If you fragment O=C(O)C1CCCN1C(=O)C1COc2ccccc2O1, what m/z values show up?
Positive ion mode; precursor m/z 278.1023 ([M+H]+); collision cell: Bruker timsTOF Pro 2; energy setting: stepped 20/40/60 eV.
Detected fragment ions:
high [> 30 %] | 135.0451 [C8H7O2+], 204.1028 [C12H14NO2+], 232.0980 [C13H14NO3+]
mid [5–30 %] | 70.0655 [C4H8N+], 77.0391 [C6H5+], 107.0497 [C7H7O+], 278.1035 [C14H16NO5+]
